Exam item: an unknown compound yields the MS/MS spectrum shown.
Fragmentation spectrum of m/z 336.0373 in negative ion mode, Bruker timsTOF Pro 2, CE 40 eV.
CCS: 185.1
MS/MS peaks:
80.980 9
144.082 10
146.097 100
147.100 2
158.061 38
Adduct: [M-H]-
Formula: C15H15NO4S2
Smiles: C(=O)(O)c1csc(S(=O)(=O)N2CCCc3cc(C)ccc32)c1
